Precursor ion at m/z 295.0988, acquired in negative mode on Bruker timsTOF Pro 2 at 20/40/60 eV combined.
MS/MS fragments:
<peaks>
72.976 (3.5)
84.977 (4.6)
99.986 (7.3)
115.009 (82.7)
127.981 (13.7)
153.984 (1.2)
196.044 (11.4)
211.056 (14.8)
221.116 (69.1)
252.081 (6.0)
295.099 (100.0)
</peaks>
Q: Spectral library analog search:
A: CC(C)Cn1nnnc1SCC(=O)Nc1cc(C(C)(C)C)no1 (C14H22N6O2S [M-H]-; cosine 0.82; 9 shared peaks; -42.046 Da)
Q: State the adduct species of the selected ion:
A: [M-H]-
Q: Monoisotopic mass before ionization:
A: 296.1055
Q: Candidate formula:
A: C11H16N6O2S
Q: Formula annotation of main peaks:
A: 211.056 C9H11N2O2S-, 196.044 C9H10NO2S-, 115.009 C2H3N4S-, 72.976 C2HOS-
Q: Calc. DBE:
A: 7
Q: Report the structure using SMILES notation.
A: Cn1nnnc1SCC(=O)Nc1cc(C(C)(C)C)no1
